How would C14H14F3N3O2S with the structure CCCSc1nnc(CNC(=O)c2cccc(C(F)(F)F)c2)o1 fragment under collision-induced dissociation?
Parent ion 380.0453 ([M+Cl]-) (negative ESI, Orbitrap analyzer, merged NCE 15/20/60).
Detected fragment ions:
41.9980 17 CNO-
75.0268 7 C3H7S-
125.0712 8
143.0278 27
199.0715 4
344.0684 100 C14H13F3N3O2S-
380.0449 15
